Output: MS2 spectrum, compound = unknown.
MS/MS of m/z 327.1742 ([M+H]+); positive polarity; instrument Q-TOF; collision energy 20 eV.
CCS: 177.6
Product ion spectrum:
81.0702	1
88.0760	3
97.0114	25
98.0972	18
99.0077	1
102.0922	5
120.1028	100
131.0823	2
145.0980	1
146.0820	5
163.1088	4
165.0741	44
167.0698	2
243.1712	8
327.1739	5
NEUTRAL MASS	326.1664
PRECURSOR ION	C16H27N2O3S+
FRAGMENTS	165.0741 C10H13S+, 120.1028 C5H14NO2+, 97.0114 C5H5S+
FORMULA	C16H26N2O3S
RDBE	5
GROUPS	alcohol, methoxy, urea, thiophene
SMILES	COCC(O)CN(C)C(=O)NC(c1cccs1)C1CCCC1
NAME	1-[cyclopentyl(thiophen-2-yl)methyl]-3-(2-hydroxy-3-methoxypropyl)-3-methylurea
